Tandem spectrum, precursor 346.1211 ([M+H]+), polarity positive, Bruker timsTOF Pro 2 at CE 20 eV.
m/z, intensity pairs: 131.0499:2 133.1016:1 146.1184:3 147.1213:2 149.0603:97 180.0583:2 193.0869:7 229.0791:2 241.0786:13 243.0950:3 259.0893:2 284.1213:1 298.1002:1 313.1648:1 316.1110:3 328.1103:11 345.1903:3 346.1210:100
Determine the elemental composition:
C19H20ClNO3
Which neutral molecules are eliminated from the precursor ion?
H2O (water) to 328.1103
Groups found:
amide, alcohol, benzene ring, morpholine, aryl chloride
What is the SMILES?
Cc1ccc(C(=O)N2CCOC(c3ccccc3Cl)C2)cc1CO
Common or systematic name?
{5-[2-(2-chlorophenyl)morpholine-4-carbonyl]-2-methylphenyl}methanol
